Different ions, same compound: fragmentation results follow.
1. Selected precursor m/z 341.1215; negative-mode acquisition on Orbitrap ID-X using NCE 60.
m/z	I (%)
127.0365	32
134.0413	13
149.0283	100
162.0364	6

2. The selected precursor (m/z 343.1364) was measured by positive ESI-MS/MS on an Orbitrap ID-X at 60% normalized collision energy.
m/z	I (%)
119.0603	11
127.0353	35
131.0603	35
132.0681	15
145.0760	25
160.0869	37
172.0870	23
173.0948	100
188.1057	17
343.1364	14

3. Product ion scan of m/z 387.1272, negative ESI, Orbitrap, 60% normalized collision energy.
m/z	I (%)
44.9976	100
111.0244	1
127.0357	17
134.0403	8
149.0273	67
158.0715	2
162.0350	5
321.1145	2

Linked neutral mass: 342.1288 from 341.1215 as [M-H]-, 342.1291 from 343.1364 as [M+H]+, 342.1290 from 387.1272 as [M+HCOO]-
Q: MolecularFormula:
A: C18H16F2N4O
Q: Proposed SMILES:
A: Cn1cc(-c2cc(CNC(=O)Cc3ccc(F)cc3F)ccn2)cn1
